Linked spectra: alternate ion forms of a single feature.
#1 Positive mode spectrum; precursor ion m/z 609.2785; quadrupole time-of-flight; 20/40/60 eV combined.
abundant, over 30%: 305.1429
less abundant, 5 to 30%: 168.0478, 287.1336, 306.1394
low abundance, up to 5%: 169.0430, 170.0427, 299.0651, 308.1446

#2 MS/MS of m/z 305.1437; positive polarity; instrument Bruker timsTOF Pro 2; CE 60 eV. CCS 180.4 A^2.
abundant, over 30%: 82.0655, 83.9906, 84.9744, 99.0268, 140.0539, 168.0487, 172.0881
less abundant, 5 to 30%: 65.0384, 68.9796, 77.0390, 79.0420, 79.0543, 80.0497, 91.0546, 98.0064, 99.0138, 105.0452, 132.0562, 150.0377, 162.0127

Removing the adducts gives 304.1356 from 609.2785 as [2M+H]+; 304.1364 from 305.1437 as [M+H]+.
Formula	C15H20N4OS
Fragments	from the [M+H]+ precursor, 168.0487 C8H10NOS+; 150.0377 C8H8NS+; 140.0539 C7H10NS+; 83.9906 C3H2NS+; 68.9796 C3HS+
Smiles	CC(C)Cc1nc(C(=O)Nc2cc(C3CC3C)n[nH]2)cs1
